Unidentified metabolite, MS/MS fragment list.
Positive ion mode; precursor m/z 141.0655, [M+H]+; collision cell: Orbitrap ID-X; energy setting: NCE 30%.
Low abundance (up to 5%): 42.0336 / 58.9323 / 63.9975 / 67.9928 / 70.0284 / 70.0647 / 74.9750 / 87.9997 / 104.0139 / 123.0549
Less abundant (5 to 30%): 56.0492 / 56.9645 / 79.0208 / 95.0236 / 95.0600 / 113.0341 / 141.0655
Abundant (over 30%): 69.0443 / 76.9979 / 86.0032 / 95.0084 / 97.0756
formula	C6H8N2O2
smiles	CCn1cc(C(=O)O)cn1
name	1-Ethyl-1H-pyrazole-4-carboxylic acid
